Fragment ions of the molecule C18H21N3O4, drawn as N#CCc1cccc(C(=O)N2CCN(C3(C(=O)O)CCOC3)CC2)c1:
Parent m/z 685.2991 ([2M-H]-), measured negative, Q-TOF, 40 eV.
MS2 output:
268.1454 10 C16H18N3O-
280.1451 3 C17H18N3O-
298.1555 3 C17H20N3O2-
342.1472 100 C18H20N3O4-
